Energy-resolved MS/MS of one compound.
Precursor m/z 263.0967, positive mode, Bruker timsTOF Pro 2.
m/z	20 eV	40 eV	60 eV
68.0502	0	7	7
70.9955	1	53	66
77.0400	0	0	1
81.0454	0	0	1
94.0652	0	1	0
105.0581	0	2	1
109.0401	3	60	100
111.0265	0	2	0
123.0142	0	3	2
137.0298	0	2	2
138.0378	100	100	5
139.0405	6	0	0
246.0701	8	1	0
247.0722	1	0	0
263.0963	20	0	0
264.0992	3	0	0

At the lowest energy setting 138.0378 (C7H8NS+) is the base peak; at the highest, 109.0401 (C5H5N2O+) is.
ADDUCT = [M+H]+
FRAGMENTS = 138.0378 C7H8NS+, 109.0401 C5H5N2O+
FORMULA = C12H14N4OS
SMILES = Cn1ccc(C(=O)NCc2csc(C3CC3)n2)n1
